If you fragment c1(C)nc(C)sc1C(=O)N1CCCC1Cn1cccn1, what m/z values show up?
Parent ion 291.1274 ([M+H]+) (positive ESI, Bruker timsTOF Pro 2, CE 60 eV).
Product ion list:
small, below 5%:
153.049 [C7H9N2S+] 126.038
medium, 5-30%:
70.996
large, above 30% of base peak:
140.017 [C6H6NOS+] 112.022 [C5H6NS+]
